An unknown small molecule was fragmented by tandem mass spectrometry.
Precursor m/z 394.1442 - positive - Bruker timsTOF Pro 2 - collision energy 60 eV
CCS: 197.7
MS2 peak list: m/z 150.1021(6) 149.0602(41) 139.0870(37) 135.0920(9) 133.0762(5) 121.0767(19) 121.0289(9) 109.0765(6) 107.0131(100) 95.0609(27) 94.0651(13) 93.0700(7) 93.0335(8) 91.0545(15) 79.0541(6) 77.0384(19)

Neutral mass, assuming [M+H]+: 394.1442 - 1.0073 = 393.1369 Da.
129 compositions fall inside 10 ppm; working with C18H23N3O5S (+2.8 ppm; RDBE 9).
Which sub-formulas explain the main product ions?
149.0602 C9H9O2+, loss of C9H15N3O3S
139.0870 C7H11N2O+, loss of C11H13NO4S
121.0767 C7H9N2+, loss of C11H15NO5S
121.0289 C7H5O2+, loss of C11H19N3O3S
107.0131 C6H3O2+, loss of C12H21N3O3S
95.0609 C5H7N2+, loss of C13H17NO5S
94.0651 C6H8N+, loss of C12H16N2O5S
91.0545 C7H7+, loss of C11H17N3O5S
77.0384 C6H5+, loss of C12H19N3O5S; phenyl
Putative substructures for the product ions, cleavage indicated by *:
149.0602 *c1ccc2c(c1)OCCCO2
139.0870 *C(CO)C(*)c1cnn(C)c1
95.0609 *C(*)c1cnn(C)c1
Answer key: [(3S,4R)-1-(3,4-dihydro-2H-1,5-benzodioxepine-7-sulfonyl)-4-(1-methyl-1H-pyrazol-4-yl)pyrrolidin-3-yl]methanol (C18H23N3O5S); SMILES Cn1cc(C2CN(S(=O)(=O)c3ccc4c(c3)OCCCO4)CC2CO)cn1
